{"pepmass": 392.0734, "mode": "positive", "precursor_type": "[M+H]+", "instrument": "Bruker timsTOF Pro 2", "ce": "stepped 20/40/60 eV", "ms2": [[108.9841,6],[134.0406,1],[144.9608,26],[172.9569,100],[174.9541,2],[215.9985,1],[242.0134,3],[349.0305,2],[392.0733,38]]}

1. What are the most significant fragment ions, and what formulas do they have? 172.9569 C7H3Cl2O+, 144.9608 C6H3Cl2+, 108.9841 C6H2Cl+
2. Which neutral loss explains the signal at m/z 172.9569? C12H14FN3
3. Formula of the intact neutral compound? C19H16Cl2FN3O
4. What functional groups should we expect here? amide; tertiary amine; nitrile; benzene ring; piperazine; aryl fluoride; aryl chloride
5. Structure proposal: N#Cc1ccc(F)cc1CN1CCN(C(=O)c2cccc(Cl)c2Cl)CC1
6. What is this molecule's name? 2-{[4-(2,3-dichlorobenzoyl)piperazin-1-yl]methyl}-4-fluorobenzonitrile
